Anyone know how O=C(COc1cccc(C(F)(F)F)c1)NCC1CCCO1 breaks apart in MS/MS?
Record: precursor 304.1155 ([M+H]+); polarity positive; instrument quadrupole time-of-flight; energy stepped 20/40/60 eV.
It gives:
67.055 (6%) [C5H7+]
84.082 (3%) [C5H10N+]
85.066 (39%) [C5H9O+]
95.030 (5%)
127.036 (19%)
145.027 (74%) [C7H4F3+]
147.042 (8%) [C7H6F3+]
175.037 (46%) [C8H6F3O+]
204.064 (5%) [C11H10NO3+]
220.059 (35%) [C9H9F3NO2+]
232.059 (13%) [C10H9F3NO2+]
244.098 (3%) [C14H14NO3+]
274.106 (5%) [C13H15F3NO2+]
286.106 (19%) [C14H15F3NO2+]
304.116 (100%) [C14H17F3NO3+]
